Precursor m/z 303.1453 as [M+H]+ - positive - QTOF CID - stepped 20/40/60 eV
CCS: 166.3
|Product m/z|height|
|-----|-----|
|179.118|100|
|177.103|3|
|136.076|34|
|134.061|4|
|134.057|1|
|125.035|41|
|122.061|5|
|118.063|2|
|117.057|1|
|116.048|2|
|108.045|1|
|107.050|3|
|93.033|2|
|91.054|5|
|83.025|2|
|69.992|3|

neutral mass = 302.1379
precursor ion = C15H19N4O3+
formula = C15H18N4O3
rdbe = 9
groups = phenol; aniline nitrogen; urea; benzene ring; piperazine
smiles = Cc1cc(NC(=O)N2CCN(c3cccc(O)c3)CC2)no1
